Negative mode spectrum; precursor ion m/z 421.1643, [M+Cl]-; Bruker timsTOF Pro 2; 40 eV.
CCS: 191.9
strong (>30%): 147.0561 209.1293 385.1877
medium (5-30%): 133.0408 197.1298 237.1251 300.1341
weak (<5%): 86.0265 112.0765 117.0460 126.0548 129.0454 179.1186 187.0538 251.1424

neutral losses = ClH (hydrogen chloride) to 385.1877
formula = C20H26N4O4
groups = amide; lactam; alcohol; tertiary amine; benzene ring; piperidine
smiles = O=C1CN(C(=O)CN2CCC(C(O)C(=O)NC3CC3)CC2)c2ccccc2N1
